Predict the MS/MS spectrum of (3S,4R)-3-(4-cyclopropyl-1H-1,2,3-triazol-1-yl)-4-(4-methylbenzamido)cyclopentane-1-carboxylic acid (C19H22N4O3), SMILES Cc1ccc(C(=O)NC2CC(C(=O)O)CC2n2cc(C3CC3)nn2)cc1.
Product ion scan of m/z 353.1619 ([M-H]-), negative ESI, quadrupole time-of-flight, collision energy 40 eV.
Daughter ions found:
|Peak m/z|I|ion|
|---|---|---|
|108.057|860|C5H6N3-|
|116.051|177|C8H6N-|
|134.061|999|C8H8NO-|
|161.109|43|C10H13N2-|
|189.103|30|C11H13N2O-|
|200.108|52|C13H14NO-|
|215.118|87||
|253.170|79||
